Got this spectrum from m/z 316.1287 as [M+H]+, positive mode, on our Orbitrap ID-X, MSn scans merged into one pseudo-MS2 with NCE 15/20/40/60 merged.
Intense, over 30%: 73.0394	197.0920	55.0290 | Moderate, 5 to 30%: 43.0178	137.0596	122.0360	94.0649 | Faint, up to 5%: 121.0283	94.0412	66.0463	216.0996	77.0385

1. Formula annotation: C16H17N3O4
2. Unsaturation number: 10
3. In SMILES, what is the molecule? O(CC(=O)NNC(=O)Nc1ccccc1)c1ccccc1OC
